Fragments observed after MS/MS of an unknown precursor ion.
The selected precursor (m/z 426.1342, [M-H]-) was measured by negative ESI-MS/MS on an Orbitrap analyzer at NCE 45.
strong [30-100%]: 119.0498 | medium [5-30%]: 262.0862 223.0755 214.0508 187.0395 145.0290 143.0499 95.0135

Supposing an [M-H]- ion, M works out to 426.1342 + 1.0073 = 427.1415 Da.
There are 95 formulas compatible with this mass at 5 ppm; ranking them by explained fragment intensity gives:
C16H19F2N7O5 -0.2 ppm, 100%
C21H22ClN5O3 +0.8 ppm, 100%
C26H21NO5 -1.2 ppm, 100%
C20H22N5O4P +1.3 ppm, 100%
Tied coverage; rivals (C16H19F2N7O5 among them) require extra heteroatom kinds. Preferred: C26H21NO5, -1.2 ppm, RDBE 17.
My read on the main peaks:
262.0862 C17H12NO2-, loss of C9H8O3
187.0395 C11H7O3-, loss of C15H13NO2
145.0290 C9H5O2-, loss of C17H15NO3
143.0499 C10H7O-, loss of C16H13NO4
119.0498 C8H7O-, loss of C18H13NO4
Result: CMC2.24 | C26H21NO5 | c1ccccc1NC(=O)C(C(=O)C=Cc1ccc(O)cc1)C(=O)C=Cc1ccc(O)cc1
Chemical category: Linear diarylheptanoids
